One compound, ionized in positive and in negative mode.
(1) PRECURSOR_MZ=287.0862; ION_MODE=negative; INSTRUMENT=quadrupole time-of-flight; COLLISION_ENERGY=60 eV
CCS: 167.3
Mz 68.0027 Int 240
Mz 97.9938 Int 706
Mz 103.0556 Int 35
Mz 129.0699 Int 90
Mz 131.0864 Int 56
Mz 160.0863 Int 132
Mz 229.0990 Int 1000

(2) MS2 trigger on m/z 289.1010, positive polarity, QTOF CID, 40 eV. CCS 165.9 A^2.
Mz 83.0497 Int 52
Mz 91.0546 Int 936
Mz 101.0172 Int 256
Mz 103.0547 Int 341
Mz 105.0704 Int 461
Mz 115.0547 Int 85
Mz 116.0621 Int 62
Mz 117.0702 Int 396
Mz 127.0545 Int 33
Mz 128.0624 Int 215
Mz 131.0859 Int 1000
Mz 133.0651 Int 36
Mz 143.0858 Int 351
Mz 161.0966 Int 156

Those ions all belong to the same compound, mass 288.0935 from 287.0862 as [M-H]-; 288.0937 from 289.1010 as [M+H]+.
{"formula": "C15H16N2O2S", "fragments": "from the [M-H]- precursor, 131.0864 C10H11-; 129.0699 C10H9-; 103.0556 C8H7-; 97.9938 C3H2N2S-", "smiles": "O=C(Nc1nccs1)C1(c2ccccc2)CCOCC1"}
